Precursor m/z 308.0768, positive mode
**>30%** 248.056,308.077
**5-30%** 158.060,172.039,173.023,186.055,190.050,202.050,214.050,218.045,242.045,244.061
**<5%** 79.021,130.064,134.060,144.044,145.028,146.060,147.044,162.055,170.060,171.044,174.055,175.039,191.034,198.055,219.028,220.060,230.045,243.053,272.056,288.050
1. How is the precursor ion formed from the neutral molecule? [M+H]+
2. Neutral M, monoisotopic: 307.0692
3. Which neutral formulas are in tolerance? C10H18ClN5S2 (+1.0 ppm), C14H13NO7 (+1.0 ppm), C12H15F2NO4S (+1.8 ppm), C13H11F2N5S (-2.6 ppm), C7H16ClF2N5O2S (+4.5 ppm); 27 CHNOPSFCl formulas within 5 ppm
4. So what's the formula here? C14H13NO7
5. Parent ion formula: C14H14NO7+
6. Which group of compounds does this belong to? Quinolines and derivatives / Benzoquinolines
7. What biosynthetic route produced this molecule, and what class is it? Alkaloids > Tyrosine alkaloids > Amarylidaceae alkaloids
8. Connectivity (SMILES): c1(O)c2c(cc3c1C(=O)NC1C3=CC(O)C(O)C1O)OCO2
9. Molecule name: Narciclasine
10. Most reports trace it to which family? Amaryllidaceae
11. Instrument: Orbitrap ID-X
12. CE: NCE 20/45/60 merged
